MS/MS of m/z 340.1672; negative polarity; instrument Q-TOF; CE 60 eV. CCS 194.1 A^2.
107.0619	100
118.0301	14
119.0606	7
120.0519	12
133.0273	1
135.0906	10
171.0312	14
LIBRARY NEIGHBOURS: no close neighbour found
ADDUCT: [M-H]-
FORMULA: C19H23N3O3
SMILES: Cc1ncc(C(=O)Nc2ccc(CC(C)C(=O)O)cc2)c(C(C)C)n1
